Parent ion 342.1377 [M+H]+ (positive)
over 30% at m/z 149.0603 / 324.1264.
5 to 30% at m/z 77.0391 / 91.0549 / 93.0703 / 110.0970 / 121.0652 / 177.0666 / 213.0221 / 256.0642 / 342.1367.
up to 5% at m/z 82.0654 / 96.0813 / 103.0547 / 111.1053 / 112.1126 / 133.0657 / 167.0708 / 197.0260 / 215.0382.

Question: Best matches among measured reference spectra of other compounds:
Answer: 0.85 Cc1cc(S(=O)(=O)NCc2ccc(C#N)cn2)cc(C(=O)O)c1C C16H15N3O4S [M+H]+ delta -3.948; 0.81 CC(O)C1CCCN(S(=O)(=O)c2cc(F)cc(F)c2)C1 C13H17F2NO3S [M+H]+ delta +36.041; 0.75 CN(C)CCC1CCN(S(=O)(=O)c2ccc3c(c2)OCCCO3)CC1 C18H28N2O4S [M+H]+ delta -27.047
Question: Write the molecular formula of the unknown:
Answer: C16H23NO5S
Question: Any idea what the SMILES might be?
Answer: Cc1cc(S(=O)(=O)N2CCCC(C(C)O)C2)cc(C(=O)O)c1C
Question: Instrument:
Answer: Bruker timsTOF Pro 2
Question: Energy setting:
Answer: 20/40/60 eV combined
Question: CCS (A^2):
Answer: 176.4
